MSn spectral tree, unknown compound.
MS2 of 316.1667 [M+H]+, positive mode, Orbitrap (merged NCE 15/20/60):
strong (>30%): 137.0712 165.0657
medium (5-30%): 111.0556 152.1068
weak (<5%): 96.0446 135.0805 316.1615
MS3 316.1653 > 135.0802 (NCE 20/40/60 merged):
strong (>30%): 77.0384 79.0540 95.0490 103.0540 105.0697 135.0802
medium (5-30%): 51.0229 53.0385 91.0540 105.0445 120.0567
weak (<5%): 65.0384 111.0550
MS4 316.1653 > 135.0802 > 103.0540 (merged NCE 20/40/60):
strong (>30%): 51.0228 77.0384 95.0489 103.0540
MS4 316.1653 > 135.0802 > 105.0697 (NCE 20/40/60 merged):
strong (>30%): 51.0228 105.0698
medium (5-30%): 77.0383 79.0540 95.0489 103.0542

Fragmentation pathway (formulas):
C17H22N3O3+ -(C8H11N3O2)-> C9H11O+ -(CH4O)-> C8H7+
C17H22N3O3+ -(C8H11N3O2)-> C9H11O+ -(CH2O)-> C8H9+
1. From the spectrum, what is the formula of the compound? C17H21N3O3
2. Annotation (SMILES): COc1ccccc1CCNC(=O)C(C)n1nc(C)ccc1=O
